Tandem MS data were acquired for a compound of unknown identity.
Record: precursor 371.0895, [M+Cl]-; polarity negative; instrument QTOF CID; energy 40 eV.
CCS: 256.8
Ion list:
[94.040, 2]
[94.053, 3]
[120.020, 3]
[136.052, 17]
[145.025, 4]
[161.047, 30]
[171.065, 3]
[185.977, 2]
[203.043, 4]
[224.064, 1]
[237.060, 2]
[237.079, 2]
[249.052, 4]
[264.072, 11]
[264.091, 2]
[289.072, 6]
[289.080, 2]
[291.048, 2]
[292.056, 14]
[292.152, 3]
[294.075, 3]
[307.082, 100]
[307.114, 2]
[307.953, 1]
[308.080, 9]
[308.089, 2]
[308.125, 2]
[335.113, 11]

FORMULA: C16H15F3N4O
SMILES: Nc1ncncc1C(=O)NC1(c2cccc(C(F)(F)F)c2)CCC1
NAME: 4-amino-N-{1-[3-(trifluoromethyl)phenyl]cyclobutyl}pyrimidine-5-carboxamide
